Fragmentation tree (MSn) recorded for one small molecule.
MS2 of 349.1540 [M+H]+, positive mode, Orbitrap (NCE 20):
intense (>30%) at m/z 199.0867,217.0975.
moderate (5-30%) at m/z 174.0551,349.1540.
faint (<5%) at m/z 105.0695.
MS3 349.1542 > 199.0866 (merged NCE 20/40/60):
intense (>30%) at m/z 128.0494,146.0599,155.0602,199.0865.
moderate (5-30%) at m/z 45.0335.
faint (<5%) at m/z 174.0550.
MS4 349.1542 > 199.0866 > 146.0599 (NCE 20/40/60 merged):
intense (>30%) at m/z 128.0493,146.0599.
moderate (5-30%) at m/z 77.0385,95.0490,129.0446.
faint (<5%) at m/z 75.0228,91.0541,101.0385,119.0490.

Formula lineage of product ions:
C21H21N2O3+ -(C9H10O2)-> C12H11N2O+ -(C3H3N)-> C9H8NO+
Formula: C21H20N2O3
Smiles: Cc1ccc(CC(=O)OCCNC(=O)c2ccc3ccccc3n2)cc1
Name: 2-[(2-quinolinylcarbonyl)amino]ethyl (4-methylphenyl)acetate
